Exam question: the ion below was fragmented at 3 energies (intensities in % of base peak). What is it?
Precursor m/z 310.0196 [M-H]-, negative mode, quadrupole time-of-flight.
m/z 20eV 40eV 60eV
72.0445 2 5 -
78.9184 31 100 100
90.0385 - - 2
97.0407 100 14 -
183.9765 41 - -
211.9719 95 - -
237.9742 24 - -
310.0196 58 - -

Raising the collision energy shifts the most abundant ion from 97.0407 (C4H5N2O-) to 78.9184 (Br-).
Which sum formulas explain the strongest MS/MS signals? 211.9719 C8H7BrNO-; 183.9765 C7H7BrN-; 97.0407 C4H5N2O-; 78.9184 Br-. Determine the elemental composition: C12H14BrN3O2. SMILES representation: CCc1nnc(CNc2cc(Br)ccc2CO)o1.
